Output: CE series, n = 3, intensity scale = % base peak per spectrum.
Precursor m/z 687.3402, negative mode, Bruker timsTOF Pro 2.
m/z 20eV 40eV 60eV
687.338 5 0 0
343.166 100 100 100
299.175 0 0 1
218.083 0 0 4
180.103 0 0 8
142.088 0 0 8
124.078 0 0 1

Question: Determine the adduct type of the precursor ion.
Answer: [2M-H]-
Question: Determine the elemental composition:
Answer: C19H24N2O4
Question: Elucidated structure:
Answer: O=C(O)C1CCC(NC(=O)C2CC(=O)N(Cc3ccccc3)C2)CC1
